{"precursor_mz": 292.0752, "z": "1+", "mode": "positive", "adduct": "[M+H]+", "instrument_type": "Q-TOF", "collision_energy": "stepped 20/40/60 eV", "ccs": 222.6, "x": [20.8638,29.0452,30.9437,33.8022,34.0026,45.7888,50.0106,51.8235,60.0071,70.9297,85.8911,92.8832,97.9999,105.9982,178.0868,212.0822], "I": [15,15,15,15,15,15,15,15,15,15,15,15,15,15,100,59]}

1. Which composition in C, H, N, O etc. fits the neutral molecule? C13H13N3O3S
2. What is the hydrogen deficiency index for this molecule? 9
3. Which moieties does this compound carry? aniline nitrogen, nitrile, sulfonamide, benzene ring
4. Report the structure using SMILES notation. Cc1cc(CN(c2cccc(C#N)c2)S(C)(=O)=O)on1
